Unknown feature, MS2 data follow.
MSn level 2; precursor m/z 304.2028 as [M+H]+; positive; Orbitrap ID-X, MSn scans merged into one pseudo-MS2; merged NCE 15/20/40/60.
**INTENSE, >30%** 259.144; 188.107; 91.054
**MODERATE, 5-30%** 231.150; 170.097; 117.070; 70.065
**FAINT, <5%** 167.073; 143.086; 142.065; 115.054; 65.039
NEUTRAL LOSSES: C2H7N (dimethylamine or ethylamine) to 259.144
FORMULA: C17H25N3O2
SMILES: CC(NC(=O)N1CCCC1Cc1ccccc1)C(=O)N(C)C
